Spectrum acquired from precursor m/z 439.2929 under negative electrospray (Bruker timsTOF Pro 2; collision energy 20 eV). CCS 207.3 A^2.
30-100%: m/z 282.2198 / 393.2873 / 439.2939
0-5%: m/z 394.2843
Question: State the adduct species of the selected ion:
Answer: [M+HCOO]-
Question: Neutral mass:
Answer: 394.2944
Question: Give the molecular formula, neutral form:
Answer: C21H38N4O3
Question: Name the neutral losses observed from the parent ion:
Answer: CH2O2 (formic acid from the adduct) to 393.2873
Question: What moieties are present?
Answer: amide; tertiary amine; urea; piperidine; morpholine
Question: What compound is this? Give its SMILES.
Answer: C1CCCC1NC(=O)N1CCCC(C(=O)NC(CN2CCOCC2)C(C)C)C1
Question: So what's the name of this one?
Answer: N1-cyclopentyl-N3-[3-methyl-1-(morpholin-4-yl)butan-2-yl]piperidine-1,3-dicarboxamide
